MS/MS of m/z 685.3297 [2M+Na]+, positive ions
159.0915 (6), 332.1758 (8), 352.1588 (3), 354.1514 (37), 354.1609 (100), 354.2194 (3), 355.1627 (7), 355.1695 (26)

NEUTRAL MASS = 331.1696
FORMULA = C18H22FN3O2
FRAGMENTS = 159.0915 C10H11N2+
GROUPS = urea, benzene ring, pyridine, aryl fluoride
SMILES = CC(CNC(=O)N(C)C(C)c1ccncc1)Oc1ccccc1F
INSTRUMENT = Bruker timsTOF Pro 2
COLLISION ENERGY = 40 eV
CCS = 248.3
